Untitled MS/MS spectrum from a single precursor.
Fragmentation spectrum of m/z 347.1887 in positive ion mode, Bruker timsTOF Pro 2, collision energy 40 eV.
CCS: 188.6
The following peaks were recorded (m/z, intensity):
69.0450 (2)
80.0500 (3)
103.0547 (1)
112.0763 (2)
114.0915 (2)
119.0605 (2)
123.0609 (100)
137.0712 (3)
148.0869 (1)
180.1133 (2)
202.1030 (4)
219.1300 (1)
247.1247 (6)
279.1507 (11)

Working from [M+H]+: M = 347.1887 - 1.0073 = 346.1814 Da.
Of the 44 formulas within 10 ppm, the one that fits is C18H23FN4O2 (+2.7 ppm, RDBE 9).
Annotated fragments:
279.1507 C15H20FN2O2+, loss of C3H4N2
247.1247 C14H16FN2O+, loss of C4H8N2O
123.0609 C8H8F+, loss of C10H16N4O2
Interpreted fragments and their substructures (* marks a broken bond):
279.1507 *C1CC(OC)CN1CC(=O)NCc1ccc(C)c(F)c1
247.1247 *C1CC(*)N(CC(=O)NCc2ccc(C)c(F)c2)C1
123.0609 *Cc1ccc(C)c(F)c1
Answer: C18H23FN4O2, COC1CC(c2ncc[nH]2)N(CC(=O)NCc2ccc(C)c(F)c2)C1
